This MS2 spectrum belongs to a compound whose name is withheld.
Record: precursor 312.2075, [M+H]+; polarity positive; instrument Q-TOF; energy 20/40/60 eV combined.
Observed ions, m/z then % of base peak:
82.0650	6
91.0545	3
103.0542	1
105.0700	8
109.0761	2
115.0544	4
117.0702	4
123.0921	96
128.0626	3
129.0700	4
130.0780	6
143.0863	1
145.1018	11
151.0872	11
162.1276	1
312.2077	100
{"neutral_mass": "311.1998", "precursor_ion": "C19H26N3O+", "fragments": "151.0872 C8H11N2O+; 145.1018 C11H13+; 123.0921 C7H11N2+", "diagnostic_ions": "91.0545 = benzyl/tropylium", "formula": "C19H25N3O", "rdbe": "9", "groups": "amide, benzene ring, pyrrolidine, pyrazole", "smiles": "Cc1ccccc1C1CCCN1C(=O)Cc1c(C)nn(C)c1C"}
